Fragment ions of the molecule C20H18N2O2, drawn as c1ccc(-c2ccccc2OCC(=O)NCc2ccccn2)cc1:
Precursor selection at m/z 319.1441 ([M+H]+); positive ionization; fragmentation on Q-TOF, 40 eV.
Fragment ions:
92.0497 (832, C6H6N+), 107.0607 (754, C6H7N2+), 109.0762 (189, C6H9N2+), 119.0368 (201, C7H5NO+), 121.0764 (371, C7H9N2+), 131.0608 (131, C8H7N2+), 132.0683 (227, C8H8N2+), 149.0712 (179, C8H9N2O+), 153.0704 (192, C12H9+), 154.0771 (104, C12H10+), 155.0862 (999, C12H11+), 165.0704 (591, C13H9+), 183.0811 (172, C13H11O+)
CCS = 174.2
